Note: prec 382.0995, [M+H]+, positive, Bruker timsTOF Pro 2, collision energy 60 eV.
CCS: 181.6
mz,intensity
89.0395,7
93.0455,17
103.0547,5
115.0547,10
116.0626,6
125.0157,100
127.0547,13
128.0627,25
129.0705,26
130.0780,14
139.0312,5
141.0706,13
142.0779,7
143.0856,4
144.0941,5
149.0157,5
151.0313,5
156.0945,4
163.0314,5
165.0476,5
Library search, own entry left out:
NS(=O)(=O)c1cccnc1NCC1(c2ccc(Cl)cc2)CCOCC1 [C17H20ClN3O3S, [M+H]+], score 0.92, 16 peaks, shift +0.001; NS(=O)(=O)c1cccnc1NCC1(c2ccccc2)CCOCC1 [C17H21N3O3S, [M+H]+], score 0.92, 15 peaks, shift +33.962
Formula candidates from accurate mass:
C17H20ClN3O3S (+2.2 ppm), C10H19F3N3O7P (+2.5 ppm), C13H10F3N9O2 (+3.3 ppm); 152 CHNOPSFCl formulas within 10 ppm
Which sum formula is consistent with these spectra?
C17H20ClN3O3S
Formula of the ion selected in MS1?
C17H21ClN3O3S+
For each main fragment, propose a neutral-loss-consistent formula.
129.0705 C10H9+, 128.0627 C10H8+, 125.0157 C7H6Cl+
What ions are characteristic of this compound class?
125.0157 = chlorobenzyl
Compound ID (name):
2-({[4-(3-chlorophenyl)oxan-4-yl]methyl}amino)pyridine-3-sulfonamide
Report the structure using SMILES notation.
NS(=O)(=O)c1cccnc1NCC1(c2cccc(Cl)c2)CCOCC1
